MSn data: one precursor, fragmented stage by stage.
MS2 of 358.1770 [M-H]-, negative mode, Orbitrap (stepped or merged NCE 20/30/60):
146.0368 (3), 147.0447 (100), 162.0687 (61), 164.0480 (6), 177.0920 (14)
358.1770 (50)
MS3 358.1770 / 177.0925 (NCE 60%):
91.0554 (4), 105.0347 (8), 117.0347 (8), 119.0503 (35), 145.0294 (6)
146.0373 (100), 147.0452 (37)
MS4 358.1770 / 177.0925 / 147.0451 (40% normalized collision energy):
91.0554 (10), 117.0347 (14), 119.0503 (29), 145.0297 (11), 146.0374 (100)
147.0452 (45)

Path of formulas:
C19H24N3O4-, minus C8H11N3O2 gives C11H13O2-, minus C2H6 gives C9H7O2-
1. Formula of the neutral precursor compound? C19H25N3O4
2. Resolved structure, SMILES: COc1cc2c(cc1OC)C(CC(=O)O)N(Cc1cn(C)nc1C)CC2
